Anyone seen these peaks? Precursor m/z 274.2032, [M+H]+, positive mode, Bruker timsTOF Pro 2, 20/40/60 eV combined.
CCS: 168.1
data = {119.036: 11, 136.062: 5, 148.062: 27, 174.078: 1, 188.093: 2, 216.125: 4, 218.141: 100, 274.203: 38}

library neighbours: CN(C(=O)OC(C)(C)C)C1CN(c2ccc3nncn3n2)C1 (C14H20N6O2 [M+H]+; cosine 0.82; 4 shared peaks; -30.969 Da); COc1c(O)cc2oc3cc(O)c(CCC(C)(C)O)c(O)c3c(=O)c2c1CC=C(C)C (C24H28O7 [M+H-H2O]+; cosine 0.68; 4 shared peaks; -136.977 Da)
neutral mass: 273.1953
formula: C15H23N5
fragments: 218.141 C11H16N5+, 148.062 C6H6N5+, 119.036 C5H3N4+
rdbe: 7
smiles: CC1CCN(c2ncnc3c2cnn3C(C)(C)C)CC1
